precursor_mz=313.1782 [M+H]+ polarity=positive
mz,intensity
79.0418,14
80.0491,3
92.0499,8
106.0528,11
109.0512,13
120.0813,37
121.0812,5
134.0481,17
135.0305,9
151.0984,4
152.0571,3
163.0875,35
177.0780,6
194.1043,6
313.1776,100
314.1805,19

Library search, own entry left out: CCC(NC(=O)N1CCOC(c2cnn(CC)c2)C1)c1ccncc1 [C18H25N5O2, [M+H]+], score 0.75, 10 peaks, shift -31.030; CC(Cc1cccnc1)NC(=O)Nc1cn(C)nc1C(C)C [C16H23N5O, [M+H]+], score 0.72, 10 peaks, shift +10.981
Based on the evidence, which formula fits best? C16H20N6O
What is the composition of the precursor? C16H21N6O+
Top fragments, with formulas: 163.0875 C9H11N2O+, 134.0481 C5H4N5+, 120.0813 C8H10N+
What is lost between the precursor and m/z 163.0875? C7H10N4
Top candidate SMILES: CCC(NC(=O)Nc1nn(C(C)C)cc1C#N)c1ccncc1
Instrument: Bruker timsTOF Pro 2
Which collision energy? stepped 20/40/60 eV
CCS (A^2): 180.9
